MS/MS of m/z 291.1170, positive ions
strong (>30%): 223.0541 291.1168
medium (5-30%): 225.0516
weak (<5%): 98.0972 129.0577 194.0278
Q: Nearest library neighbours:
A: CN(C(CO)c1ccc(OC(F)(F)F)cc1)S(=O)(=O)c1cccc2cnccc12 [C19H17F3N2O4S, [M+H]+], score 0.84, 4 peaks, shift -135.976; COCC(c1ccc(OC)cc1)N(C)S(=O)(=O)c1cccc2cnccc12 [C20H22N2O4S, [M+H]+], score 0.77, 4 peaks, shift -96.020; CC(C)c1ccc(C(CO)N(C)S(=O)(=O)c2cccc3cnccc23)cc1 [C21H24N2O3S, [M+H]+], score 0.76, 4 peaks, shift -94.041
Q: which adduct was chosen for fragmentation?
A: [M+H]+
Q: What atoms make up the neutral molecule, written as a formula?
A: C15H18N2O2S
Q: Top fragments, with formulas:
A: 223.0541 C10H11N2O2S+
Q: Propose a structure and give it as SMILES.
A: CC(C1CC1)N(C)S(=O)(=O)c1cccc2ccncc12
Q: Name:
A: N-(1-cyclopropylethyl)-N-methylisoquinoline-8-sulfonamide
Q: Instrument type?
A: Bruker timsTOF Pro 2
Q: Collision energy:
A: 20 eV
Q: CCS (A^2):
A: 166.2
